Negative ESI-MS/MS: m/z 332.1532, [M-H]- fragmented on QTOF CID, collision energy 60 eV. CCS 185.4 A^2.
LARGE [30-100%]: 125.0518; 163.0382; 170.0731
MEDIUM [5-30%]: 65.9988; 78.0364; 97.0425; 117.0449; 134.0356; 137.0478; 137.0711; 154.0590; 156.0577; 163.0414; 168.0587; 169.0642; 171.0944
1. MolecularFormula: C16H20FN5O2
2. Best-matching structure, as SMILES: Cc1cnc(NC2CCN(c3cc(=O)n(C)c(=O)n3C)C2)c(F)c1
